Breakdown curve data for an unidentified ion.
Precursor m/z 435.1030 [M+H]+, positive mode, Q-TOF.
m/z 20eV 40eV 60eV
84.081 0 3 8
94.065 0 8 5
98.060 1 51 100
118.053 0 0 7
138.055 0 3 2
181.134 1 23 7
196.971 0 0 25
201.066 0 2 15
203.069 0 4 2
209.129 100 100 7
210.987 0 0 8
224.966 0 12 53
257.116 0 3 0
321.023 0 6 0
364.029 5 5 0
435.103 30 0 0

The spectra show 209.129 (C11H17N2O2+) as the strongest signal at low energy, with 98.060 (C5H8NO+) taking its place at high energy.
Formula:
C19H23BrN4O3
Propose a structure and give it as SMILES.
O=C1CN(C(=O)C2CCCN(C(=O)N3CCCC3)C2)c2ccc(Br)cc2N1
